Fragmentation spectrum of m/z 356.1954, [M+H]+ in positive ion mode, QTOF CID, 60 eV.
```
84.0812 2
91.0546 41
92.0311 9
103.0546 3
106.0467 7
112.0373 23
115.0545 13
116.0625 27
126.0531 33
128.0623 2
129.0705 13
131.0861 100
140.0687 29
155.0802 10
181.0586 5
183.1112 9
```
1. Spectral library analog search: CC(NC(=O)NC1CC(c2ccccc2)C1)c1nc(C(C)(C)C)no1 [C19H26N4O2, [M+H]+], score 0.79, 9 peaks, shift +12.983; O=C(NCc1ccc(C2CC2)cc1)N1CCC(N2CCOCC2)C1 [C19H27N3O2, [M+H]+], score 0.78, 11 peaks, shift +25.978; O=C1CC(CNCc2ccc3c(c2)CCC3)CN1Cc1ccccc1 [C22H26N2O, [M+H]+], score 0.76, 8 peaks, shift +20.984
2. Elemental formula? C18H24F3N3O
3. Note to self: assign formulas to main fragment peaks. 140.0687 C5H9F3N+; 126.0531 C4H7F3N+; 115.0545 C9H7+; 112.0373 C3H5F3N+; 91.0546 C7H7+
4. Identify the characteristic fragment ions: 91.0546 = benzyl/tropylium
5. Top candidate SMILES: O=C(NCc1ccc2c(c1)CCC2)N1CCCN(CC(F)(F)F)CC1
